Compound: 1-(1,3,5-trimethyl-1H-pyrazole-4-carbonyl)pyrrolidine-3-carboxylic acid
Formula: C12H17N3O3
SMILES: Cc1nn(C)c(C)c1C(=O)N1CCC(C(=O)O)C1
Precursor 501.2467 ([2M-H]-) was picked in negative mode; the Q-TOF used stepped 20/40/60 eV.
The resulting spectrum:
250.1188: 100; 206.1297: 30; 109.0773: 10; 152.0835: 6; 107.0602: 3; 134.0728: 2
